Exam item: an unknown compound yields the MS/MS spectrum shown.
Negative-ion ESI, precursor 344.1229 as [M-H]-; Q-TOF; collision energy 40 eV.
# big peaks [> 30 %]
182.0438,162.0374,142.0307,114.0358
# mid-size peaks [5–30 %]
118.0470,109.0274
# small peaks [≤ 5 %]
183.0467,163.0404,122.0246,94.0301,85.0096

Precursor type [M-H]-; M(neutral) = 344.1229 + 1.0073 = 345.1302 Da.
Elemental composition C15H18F3N3O3 (+0.4 ppm, RDBE 7), picked from 66 formulas within 10 ppm.
Key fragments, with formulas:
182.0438 C6H7F3NO2-, loss of C9H10N2O
162.0374 C6H6F2NO2-, loss of C9H11FN2O
142.0307 C6H5FNO2-, loss of C9H12F2N2O
122.0246 C6H4NO2-, loss of C9H13F3N2O
118.0470 C5H6F2N-, loss of C10H11FN2O3
109.0274 C4H4F3-, loss of C11H13N3O3
94.0301 C5H4NO-, loss of C10H13F3N2O2
Fragments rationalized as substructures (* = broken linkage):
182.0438 *N1CC(C(=O)O)C(C(F)(F)F)C1
Identified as C1C(C(=O)O)C(C(F)(F)F)CN1C(=O)NCc1cnc(C)cc1C (molecular formula C15H18F3N3O3).
